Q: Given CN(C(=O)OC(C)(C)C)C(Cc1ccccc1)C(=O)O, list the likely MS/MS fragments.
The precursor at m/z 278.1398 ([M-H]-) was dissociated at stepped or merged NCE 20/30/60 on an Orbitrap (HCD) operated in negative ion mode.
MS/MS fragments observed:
m/z | 204.066 | 91.055 | 132.082 | 147.045 | 176.071 | 278.138 | 189.043 | 57.034 | 116.050 | 73.065 | 160.076 | 178.087
Rel. Int. | 1000 | 524 | 435 | 216 | 145 | 140 | 126 | 100 | 66 | 61 | 43 | 42
